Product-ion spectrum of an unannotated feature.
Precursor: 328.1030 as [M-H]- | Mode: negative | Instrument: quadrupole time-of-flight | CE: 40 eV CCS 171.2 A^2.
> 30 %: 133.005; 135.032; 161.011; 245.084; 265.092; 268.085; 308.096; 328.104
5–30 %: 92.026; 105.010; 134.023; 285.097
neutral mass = 329.1100
fragments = 308.096 C13H12F2N5O2-; 268.085 C13H10N5O2-; 161.011 C6HN4O2-
formula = C13H14F3N5O2
rdbe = 8
smiles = CC1CCC(C(F)(F)F)CN1C(=O)c1n[nH]c2c(=O)[nH]cnc12
